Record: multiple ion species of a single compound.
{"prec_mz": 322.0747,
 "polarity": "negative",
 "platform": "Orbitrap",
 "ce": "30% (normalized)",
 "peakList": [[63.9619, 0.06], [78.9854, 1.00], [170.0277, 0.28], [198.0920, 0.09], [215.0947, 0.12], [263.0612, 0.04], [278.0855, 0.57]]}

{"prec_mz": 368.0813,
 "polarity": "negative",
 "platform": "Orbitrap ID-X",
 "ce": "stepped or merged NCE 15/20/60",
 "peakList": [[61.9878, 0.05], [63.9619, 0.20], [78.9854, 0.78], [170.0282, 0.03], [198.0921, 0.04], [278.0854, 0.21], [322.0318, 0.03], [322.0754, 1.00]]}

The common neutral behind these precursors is 323.0820 from 322.0747 as [M-H]-, 323.0831 from 368.0813 as [M+HCOO]-.
1. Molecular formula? C15H17NO5S
2. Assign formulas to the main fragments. from the [M+HCOO]- precursor, 322.0754 C15H16NO5S-; 278.0854 C14H16NO3S-; 198.0921 C13H12NO-; 78.9854 CH3O2S-; 63.9619 O2S-
3. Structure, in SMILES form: c1(S(C)(=O)=O)cc(NC(=O)CC2C=CCC2)cc(C(=O)O)c1
